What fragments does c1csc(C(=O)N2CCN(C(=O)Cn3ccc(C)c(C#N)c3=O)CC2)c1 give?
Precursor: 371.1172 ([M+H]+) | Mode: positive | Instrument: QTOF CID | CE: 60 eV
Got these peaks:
Major: 119.0612 [C7H7N2+]; 147.0562 [C8H7N2O+]; 110.9907 [C5H3OS+]; 117.0455 [C7H5N2+]. Moderate: 92.0503 [C6H6N+]; 105.0458 [C6H5N2+]; 90.0346 [C6H4N+]; 80.0511 [C5H6N+]; 82.9958 [C4H3S+]. Minor: 121.0404 [C6H5N2O+]; 104.0501 [C7H6N+]; 175.0502 [C9H7N2O2+]; 120.0448 [C7H6NO+]; 103.0301 [C6H3N2+]; 93.0460 [C5H5N2+]; 135.0560 [C7H7N2O+].
